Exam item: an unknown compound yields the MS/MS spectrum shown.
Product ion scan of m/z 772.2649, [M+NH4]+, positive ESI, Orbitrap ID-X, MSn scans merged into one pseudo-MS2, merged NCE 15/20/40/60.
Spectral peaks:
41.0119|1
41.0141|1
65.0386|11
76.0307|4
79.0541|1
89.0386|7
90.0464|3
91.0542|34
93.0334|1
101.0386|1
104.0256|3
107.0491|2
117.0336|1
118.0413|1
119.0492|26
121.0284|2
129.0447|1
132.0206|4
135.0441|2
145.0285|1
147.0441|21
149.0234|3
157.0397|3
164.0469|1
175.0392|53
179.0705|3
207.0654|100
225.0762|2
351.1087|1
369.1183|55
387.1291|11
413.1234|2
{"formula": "C34H42O19", "smiles": "COc1cc(C=CC(=O)OCC2OC(OC3(CO)OC(CO)C(O)C3OC(=O)C=Cc3cc(OC)c(O)c(OC)c3)C(O)C(O)C2O)cc(OC)c1O", "name": "3',6-Disinapoylsucrose"}
